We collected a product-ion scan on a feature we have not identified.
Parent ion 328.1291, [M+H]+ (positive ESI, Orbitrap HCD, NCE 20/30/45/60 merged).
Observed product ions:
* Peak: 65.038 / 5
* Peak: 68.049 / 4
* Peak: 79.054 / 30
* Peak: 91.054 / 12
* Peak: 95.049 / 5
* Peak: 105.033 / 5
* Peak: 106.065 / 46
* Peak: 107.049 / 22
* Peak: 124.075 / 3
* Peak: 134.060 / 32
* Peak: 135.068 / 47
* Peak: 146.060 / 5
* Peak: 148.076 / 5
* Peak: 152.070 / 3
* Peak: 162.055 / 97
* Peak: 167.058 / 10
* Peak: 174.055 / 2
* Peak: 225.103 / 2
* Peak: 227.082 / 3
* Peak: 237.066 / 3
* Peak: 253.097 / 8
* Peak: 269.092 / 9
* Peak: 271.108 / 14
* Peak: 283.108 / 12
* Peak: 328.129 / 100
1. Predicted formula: C17H17N3O4
2. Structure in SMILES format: NC(=O)COc1ccc(NC(=O)c2cc(C3CC3)[nH]c(=O)c2)cc1
